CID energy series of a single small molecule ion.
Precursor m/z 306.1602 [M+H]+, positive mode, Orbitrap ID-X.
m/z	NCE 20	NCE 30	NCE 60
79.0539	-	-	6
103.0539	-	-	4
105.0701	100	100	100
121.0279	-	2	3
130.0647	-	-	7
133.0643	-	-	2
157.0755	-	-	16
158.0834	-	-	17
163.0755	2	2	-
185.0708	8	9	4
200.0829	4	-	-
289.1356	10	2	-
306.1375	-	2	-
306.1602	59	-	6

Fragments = 158.0834 C10H10N2+; 157.0755 C10H9N2+; 105.0701 C8H9+
Formula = C19H19N3O
Name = N-{[4-(1H-IMIDAZOL-1-YL)PHENYL]METHYL}-2,5-DIMETHYLBENZAMIDE
Smiles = Cc1ccc(C)c(C(=O)NCc2ccc(-n3ccnc3)cc2)c1
